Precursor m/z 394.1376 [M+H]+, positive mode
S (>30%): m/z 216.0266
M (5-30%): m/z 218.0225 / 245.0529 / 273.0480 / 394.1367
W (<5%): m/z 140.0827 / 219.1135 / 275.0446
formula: C17H23N5O2S2
precursor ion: C17H24N5O2S2+
fragments: 245.0529 C8H13N4OS2+, 216.0266 C7H10N3OS2+
groups: amide; thioether; benzene ring
smiles: Cc1cccc(C)c1NC(=O)CNC(=O)CSc1nnc(NC(C)C)s1
instrument: Bruker timsTOF Pro 2
collision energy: 20 eV
ccs: 188.7
